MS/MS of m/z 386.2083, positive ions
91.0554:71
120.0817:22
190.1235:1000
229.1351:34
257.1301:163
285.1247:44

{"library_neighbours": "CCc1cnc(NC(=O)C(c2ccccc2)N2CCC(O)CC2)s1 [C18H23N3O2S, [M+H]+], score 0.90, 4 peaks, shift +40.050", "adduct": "[M+H]+", "formula": "C21H27N3O4", "fragments": "257.1301 C15H17N2O2+, 190.1235 C12H16NO+, 91.0554 C7H7+", "diagnostic_ions": "91.0554 = benzyl/tropylium", "rdbe": "10", "smiles": "O=C(C(c1ccccc1)N1CCC(O)CC1)N1CCC(c2cc(O)no2)CC1", "name": "1-[4-(3-hydroxy-1,2-oxazol-5-yl)piperidin-1-yl]-2-(4-hydroxypiperidin-1-yl)-2-phenylethan-1-one", "instrument": "Bruker timsTOF Pro 2", "collision_energy": "40 eV", "ccs": "195.4"}
